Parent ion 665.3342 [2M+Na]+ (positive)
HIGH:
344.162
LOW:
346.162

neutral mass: 321.1722
formula: C13H27N3O4S
instrument: Bruker timsTOF Pro 2
collision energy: 40 eV
ccs: 238.7
